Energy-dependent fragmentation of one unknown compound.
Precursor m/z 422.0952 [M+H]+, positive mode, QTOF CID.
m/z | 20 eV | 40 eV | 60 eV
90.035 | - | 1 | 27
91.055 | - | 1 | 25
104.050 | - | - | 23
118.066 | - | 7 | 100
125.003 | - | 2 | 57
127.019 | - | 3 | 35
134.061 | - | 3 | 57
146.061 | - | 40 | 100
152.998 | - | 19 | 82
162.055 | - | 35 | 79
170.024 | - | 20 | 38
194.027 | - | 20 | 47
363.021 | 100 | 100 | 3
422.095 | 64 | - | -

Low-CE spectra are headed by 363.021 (C16H12ClN2O4S+); high-CE spectra are headed by 118.066 (C8H8N+).
- Peak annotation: 363.021 C16H12ClN2O4S+; 194.027 C9H8NO2S+; 146.061 C9H8NO+; 134.061 C8H8NO+; 127.019 C9H3O+; 118.066 C8H8N+; 104.050 C7H6N+; 91.055 C7H7+
- From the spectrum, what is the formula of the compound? C19H20ClN3O4S
- SMILES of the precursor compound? CC(C)NC(=O)c1ccc(Cl)c(NS(=O)(=O)c2ccc3c(c2)CCC(=O)N3)c1
